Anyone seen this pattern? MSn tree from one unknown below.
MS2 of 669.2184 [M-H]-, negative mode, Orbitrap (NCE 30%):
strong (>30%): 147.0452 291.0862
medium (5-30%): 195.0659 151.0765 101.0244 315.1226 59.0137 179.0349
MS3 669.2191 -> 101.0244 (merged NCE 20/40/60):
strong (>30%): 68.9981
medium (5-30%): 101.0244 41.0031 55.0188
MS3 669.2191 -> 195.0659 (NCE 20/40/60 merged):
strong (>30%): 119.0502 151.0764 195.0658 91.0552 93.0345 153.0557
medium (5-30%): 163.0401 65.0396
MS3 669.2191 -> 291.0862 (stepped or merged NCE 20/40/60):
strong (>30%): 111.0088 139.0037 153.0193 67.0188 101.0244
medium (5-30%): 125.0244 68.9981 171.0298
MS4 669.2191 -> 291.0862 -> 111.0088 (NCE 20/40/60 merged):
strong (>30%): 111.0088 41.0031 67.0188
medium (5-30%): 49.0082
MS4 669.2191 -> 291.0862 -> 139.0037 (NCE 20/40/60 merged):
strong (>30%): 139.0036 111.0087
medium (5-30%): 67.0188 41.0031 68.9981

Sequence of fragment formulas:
C34H37O14- -(C30H32O11)-> C4H5O3-
C34H37O14- -(C24H26O10)-> C10H11O4-
C34H37O14- -(C19H22O8)-> C15H15O6- -(C10H12O3)-> C5H3O3-
C34H37O14- -(C19H22O8)-> C15H15O6- -(C9H12O2)-> C6H3O4-
Molecular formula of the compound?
C34H38O14
Proposed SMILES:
Oc1ccc(CCOC(=O)CC2C(C(=O)OC)=COC(OC3OC(CO)C(O)C(O)C3O)C2=CCOC(=O)C=Cc2ccccc2)cc1
